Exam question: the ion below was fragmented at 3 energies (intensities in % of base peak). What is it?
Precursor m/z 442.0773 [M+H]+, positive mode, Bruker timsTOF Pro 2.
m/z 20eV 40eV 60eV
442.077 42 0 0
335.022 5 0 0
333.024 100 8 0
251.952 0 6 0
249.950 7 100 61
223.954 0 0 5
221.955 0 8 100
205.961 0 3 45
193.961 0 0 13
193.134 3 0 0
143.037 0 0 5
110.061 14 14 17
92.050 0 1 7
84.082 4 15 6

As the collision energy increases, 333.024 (C15H14BrN2O2+) gives way to 221.955 (C9H5BrNO+) as the dominant ion.
{"formula": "C21H20BrN3O3", "smiles": "Cc1ccc(OC2CCN(C(=O)c3c(O)cnc4c(Br)cccc34)CC2)nc1"}
